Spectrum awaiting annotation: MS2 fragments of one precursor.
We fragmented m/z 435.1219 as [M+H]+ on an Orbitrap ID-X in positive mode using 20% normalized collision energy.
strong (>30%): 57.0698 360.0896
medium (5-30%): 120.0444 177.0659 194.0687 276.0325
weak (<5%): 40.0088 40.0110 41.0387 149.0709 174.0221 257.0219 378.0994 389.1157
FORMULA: C20H22N2O7S
SMILES: CC(C)(C)C(=O)Oc1ccc(S(=O)(=O)Nc2ccccc2C(=O)NCC(=O)O)cc1
NAME: Sivelestat
